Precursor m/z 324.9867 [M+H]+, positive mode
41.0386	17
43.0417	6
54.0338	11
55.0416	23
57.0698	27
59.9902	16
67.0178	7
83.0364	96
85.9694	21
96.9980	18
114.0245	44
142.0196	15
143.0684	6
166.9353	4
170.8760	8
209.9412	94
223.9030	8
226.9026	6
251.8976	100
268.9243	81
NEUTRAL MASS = 323.9793
FORMULA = C9H13IN2OS
NEUTRAL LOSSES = C4H8 (butene) to 268.9243
DIAGNOSTIC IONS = 57.0698 = butyl cation
SMILES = CCCCSc1nc(=O)c(I)c(C)[nH]1
INSTRUMENT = Orbitrap ID-X
COLLISION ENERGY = NCE 60
